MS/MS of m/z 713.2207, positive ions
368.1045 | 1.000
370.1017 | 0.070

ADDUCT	[2M+Na]+
FORMULA	C17H19N3O3S
RDBE	10
INSTRUMENT	Bruker timsTOF Pro 2
COLLISION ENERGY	40 eV
CCS	257.1
